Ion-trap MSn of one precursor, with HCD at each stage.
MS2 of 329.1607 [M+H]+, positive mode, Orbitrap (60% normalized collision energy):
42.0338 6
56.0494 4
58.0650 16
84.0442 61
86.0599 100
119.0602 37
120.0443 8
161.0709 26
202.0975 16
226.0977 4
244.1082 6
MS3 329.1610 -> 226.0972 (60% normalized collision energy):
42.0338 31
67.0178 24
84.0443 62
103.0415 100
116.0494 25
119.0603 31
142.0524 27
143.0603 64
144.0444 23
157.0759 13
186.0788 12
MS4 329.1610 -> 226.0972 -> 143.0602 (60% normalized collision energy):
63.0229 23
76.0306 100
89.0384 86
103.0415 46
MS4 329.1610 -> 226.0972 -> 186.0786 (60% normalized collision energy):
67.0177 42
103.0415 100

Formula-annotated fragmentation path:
C17H21N4O3+ -(C4H9NO2)-> C13H12N3O+ -(C4H5NO)-> C9H7N2+
C17H21N4O3+ -(C4H9NO2)-> C13H12N3O+ -(C2H2N)-> C11H10N2O+
{"formula": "C17H20N4O3", "smiles": "Cc1cc(=O)nc(-c2ccc(NC(=O)CC3COCCN3)cc2)[nH]1"}
